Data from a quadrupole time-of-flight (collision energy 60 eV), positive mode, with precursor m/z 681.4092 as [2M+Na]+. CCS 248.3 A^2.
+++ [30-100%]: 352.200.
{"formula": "C19H27N3O2", "fragments": "352.200 C19H27N3NaO2+", "groups": "amide; aniline nitrogen; benzene ring; piperidine", "smiles": "CCC(=O)N1CCCCC1C(=O)N1CCN(C)c2ccccc2C1"}
